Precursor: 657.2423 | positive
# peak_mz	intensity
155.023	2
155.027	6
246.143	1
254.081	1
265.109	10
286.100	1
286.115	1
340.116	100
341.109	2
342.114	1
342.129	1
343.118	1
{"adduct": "[2M+Na]+", "formula": "C17H19NO5", "fragments": "340.116 C17H19NNaO5+", "rdbe": "9", "smiles": "COCC1CC(OC)CN1C(=O)c1cc2ccccc2c(=O)o1", "name": "3-[(2S,4R)-4-methoxy-2-(methoxymethyl)pyrrolidine-1-carbonyl]-1H-isochromen-1-one", "instrument": "Bruker timsTOF Pro 2", "collision_energy": "60 eV", "ccs": "252.2"}
